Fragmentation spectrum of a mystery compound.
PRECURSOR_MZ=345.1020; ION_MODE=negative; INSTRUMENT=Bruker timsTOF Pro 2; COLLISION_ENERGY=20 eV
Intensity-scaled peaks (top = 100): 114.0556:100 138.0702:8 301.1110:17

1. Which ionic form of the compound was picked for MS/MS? [M-H]-
2. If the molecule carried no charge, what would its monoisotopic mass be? 346.1100
3. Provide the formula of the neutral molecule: C16H18N4O3S
4. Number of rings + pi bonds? 10
5. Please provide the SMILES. Cc1ccc(Cc2nnc(NC(=O)N3CCC(C(=O)O)C3)s2)cc1
